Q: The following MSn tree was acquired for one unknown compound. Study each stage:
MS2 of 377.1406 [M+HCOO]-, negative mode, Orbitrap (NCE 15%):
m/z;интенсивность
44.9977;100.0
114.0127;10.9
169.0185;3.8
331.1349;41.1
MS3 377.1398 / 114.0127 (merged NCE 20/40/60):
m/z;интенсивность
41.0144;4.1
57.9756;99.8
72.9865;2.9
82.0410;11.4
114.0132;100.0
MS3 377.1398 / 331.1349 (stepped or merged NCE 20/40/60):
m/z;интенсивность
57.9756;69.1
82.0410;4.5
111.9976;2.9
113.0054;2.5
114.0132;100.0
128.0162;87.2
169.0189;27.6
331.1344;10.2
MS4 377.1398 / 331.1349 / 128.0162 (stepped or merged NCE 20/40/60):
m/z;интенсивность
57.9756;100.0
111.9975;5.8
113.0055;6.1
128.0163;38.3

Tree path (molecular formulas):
C16H21N6O3S-, minus C13H17N3O3 gives C3H4N3S-
C16H21N6O3S-, minus CH2O2 gives C15H19N6OS-, minus C12H15N2O gives C3H4N4S-
Empirical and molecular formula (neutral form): C15H20N6OS. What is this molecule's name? 2-[(4-amino-5-methyl-4H-1,2,4-triazol-3-yl)sulfanyl]-1-(4-phenylpiperazin-1-yl)ethanone. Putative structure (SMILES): S(CC(=O)N1CCN(c2ccccc2)CC1)c1nnc(C)n1N.
